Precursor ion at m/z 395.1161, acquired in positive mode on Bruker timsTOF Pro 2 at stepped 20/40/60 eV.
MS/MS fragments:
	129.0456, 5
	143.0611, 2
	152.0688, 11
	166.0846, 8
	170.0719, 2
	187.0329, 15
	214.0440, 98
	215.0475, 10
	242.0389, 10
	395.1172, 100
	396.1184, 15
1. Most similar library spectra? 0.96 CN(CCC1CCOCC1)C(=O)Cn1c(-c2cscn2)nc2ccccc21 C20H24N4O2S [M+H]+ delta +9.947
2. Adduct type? [M+H]+
3. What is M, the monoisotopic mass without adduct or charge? 394.1075
4. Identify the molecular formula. C18H17F3N4OS
5. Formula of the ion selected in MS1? C18H18F3N4OS+
6. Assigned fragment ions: 242.0389 C12H8N3OS+; 166.0846 C7H11F3N+; 152.0688 C6H9F3N+
7. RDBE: 11
8. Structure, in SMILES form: O=C(Cn1c(-c2cscn2)nc2ccccc21)N1CCCC(C(F)(F)F)C1
